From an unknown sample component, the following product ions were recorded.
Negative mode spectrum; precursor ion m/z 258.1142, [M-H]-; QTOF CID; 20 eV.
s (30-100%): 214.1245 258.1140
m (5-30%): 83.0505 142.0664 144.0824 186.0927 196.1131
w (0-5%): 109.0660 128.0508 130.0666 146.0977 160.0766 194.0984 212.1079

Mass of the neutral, [M-H]- basis: 258.1142 + 1.0073 = 259.1215 Da
Exam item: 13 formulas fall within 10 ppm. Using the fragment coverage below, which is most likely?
C7H19ClFN5O2 +1.3 ppm, 68%
C12H18FNO4 -2.0 ppm, 81%
C6H19FN5O3P +2.0 ppm, 100%
C15H17NO3 +2.4 ppm, 100%
Tied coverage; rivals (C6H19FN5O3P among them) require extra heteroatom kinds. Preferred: C15H17NO3, +2.4 ppm, RDBE 8.
Fragment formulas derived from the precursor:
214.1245 C14H16NO-, loss of carbon dioxide (CO2)
196.1131 C14H14N-, loss of CH2O3
186.0927 C12H12NO-, loss of C3H4O2
146.0977 C10H12N-, loss of C5H4O3
144.0824 C10H10N-, loss of C5H6O3
142.0664 C10H8N-, loss of C5H8O3
130.0666 C9H8N-, loss of C6H8O3
83.0505 C5H7O-, loss of C10H9NO2
For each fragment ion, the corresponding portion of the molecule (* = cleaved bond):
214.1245 *CC1CCN(C(=O)C2CC2)c2ccccc21
186.0927 *CCN(C(=O)C1CC1)c1ccccc1*
146.0977 *CC1CCN(*)c2ccccc21
144.0824 *CC1CCN(*)c2ccccc21
Final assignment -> 2-(1-cyclopropanecarbonyl-1,2,3,4-tetrahydroquinolin-4-yl)acetic acid, C15H17NO3, O=C(O)CC1CCN(C(=O)C2CC2)c2ccccc21
